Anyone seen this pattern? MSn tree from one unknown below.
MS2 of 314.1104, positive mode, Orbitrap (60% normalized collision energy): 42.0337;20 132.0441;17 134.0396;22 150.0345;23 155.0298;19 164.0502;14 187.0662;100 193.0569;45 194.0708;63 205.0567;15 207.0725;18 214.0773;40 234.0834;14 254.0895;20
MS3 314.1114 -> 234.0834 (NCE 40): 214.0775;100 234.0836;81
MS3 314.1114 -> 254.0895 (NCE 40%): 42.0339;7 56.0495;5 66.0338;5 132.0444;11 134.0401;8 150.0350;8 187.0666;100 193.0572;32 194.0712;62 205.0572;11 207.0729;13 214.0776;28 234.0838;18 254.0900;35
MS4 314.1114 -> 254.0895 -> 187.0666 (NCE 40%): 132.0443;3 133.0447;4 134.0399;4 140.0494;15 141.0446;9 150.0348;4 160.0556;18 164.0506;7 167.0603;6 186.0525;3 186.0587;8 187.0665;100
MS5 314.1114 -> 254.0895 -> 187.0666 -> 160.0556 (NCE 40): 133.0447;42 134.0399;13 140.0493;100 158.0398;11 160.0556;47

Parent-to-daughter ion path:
C14H15F3N3O2+ -(C2H5FO2)-> C12H10F2N3+
C14H15F3N3O2+ -(C2H4O2)-> C12H11F3N3+
What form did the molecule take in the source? [M+H]+
Anyone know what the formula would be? C14H14F3N3O2
Elucidated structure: COC(C(=O)Nc1cnn(C)c1)c1ccccc1C(F)(F)F
